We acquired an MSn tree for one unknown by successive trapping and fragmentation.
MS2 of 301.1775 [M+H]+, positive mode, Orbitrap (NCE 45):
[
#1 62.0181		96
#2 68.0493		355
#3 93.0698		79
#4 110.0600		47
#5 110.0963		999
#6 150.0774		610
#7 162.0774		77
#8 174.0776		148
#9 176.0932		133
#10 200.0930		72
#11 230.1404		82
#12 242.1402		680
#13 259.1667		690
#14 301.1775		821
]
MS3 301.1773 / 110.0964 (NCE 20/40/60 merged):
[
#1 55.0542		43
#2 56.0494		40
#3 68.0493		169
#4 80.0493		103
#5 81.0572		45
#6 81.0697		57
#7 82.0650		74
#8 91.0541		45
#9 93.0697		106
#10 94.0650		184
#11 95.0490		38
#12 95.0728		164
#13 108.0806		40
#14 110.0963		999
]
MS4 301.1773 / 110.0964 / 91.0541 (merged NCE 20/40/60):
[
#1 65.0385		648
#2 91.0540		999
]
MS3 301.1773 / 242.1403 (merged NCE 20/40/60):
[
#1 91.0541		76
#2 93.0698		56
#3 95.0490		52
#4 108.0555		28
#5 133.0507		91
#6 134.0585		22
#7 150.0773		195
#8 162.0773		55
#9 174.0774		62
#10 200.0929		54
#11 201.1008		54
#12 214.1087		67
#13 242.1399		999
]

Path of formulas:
C15H21N6O+, minus C8H9N5O gives C7H12N+, minus H5N gives C7H7+
C15H21N6O+, minus C2H5NO gives C13H16N5+
{"formula": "C15H20N6O", "smiles": "CC(=O)N1CC2CC(C)N(c3ncnc4ncn(C)c34)C2C1"}
